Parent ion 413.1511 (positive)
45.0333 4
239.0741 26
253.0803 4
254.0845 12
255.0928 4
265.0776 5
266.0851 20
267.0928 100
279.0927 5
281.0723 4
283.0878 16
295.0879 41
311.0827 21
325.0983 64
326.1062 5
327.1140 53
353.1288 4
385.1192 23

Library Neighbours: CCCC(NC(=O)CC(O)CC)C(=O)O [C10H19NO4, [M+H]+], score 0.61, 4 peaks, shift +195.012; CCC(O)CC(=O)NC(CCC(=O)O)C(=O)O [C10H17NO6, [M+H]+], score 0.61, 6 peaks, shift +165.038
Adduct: [M+H]+
Formula: C22H21FN2O5
Smiles: CCOC(=O)COc1cc(-c2ccc(F)cc2)nc2ccc(NC(=O)COC)cc12
Name: ETHYL 2-{[2-(4-FLUOROPHENYL)-6-(2-METHOXYACETAMIDO)QUINOLIN-4-YL]OXY}ACETATE
Instrument: Orbitrap ID-X
Collision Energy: 60% (normalized)
